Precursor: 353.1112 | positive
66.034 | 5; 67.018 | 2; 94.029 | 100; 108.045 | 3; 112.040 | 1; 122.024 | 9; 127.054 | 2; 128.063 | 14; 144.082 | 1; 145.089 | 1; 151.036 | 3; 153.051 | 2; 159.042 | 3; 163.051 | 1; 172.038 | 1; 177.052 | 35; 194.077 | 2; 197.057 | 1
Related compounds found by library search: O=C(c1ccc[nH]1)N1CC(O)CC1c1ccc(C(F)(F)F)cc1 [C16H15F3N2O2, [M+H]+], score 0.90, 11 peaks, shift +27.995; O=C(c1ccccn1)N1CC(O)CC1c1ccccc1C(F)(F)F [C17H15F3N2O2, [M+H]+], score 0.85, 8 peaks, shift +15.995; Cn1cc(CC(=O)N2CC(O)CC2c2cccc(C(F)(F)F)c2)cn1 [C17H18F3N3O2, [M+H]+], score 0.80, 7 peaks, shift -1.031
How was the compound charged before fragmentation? [M+H]+
Top-ranked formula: C17H15F3N2O3
Q: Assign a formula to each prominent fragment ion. 177.052 C11H7F2+, 128.063 C10H8+, 94.029 C5H4NO+
Output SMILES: O=C(c1ncccc1O)N1CC(O)CC1c1ccc(C(F)(F)F)cc1
Which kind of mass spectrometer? Bruker timsTOF Pro 2
Collision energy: 60 eV
CCS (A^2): 174.4
